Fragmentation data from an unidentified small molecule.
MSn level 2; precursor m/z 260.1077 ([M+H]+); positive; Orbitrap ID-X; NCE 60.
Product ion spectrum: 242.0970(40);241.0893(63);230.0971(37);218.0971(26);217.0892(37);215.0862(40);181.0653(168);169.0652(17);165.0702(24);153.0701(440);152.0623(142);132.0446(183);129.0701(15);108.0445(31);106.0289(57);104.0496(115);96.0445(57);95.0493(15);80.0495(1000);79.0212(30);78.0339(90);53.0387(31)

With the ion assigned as [M+H]+, the free molecule has mass 260.1077 - 1.0073 = 259.1004.
Note: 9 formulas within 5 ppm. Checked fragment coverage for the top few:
C15H14FNO2 -1.7 ppm, 90%
C18H13NO +2.7 ppm, 99%
C8H11F2N7O +4.3 ppm, 99%
Result: C18H13NO (+2.7 ppm, RDBE 13). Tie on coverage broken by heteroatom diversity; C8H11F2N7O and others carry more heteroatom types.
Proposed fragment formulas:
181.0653 C13H9O+, loss of C5H5N
153.0701 C12H9+, loss of C6H5NO
152.0623 C12H8+, loss of C6H6NO
132.0446 C8H6NO+, loss of C10H8
104.0496 C7H6N+, loss of C11H8O
80.0495 C5H6N+, loss of C13H8O
78.0339 C5H4N+, loss of C13H10O
The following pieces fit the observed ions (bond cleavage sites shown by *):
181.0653 *C(=O)C=Cc1ccc2ccccc2c1
153.0701 *C=Cc1ccc2ccccc2c1
152.0623 *C=Cc1ccc2ccccc2c1
132.0446 *C=CC(=O)c1cccnc1
In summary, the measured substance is O=C(C=Cc1ccc2ccccc2c1)c1cccnc1, of composition C18H13NO.
